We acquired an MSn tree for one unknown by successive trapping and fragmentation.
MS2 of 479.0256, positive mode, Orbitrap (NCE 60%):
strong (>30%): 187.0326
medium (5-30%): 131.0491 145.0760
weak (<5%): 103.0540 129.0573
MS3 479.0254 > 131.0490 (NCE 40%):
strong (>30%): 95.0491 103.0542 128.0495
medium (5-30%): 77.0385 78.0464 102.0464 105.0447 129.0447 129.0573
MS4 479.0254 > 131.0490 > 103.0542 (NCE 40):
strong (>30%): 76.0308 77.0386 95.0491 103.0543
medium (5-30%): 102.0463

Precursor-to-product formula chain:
C21H18Cl3N4OS+ -(C12H11Cl3N4S)-> C9H7O+ -(CO)-> C8H7+
- PRECURSOR_TYPE: [M+H]+
- what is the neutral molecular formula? C21H17Cl3N4OS
- Structural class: Cinnamic acid amides
- Known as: salubrinal
- Suggested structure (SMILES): O=C(C=Cc1ccccc1)NC(NC(=S)Nc1cccc2cccnc12)C(Cl)(Cl)Cl
